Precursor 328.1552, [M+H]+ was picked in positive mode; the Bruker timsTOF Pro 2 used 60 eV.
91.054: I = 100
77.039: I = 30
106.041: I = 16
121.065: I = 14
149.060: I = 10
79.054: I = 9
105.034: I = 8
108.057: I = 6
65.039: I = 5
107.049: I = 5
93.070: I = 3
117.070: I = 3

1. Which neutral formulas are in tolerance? C19H21NO4 (+2.6 ppm), C17H23F2NOS (+3.3 ppm), C12H18FN7O3 (+7.4 ppm); 39 CHNOPSFCl formulas within 10 ppm
2. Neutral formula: C19H21NO4
3. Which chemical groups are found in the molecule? carboxylic acid, amide, methoxy, benzene ring
4. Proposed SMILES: CCC(NC(=O)c1ccc(C)c(OC)c1)(C(=O)O)c1ccccc1
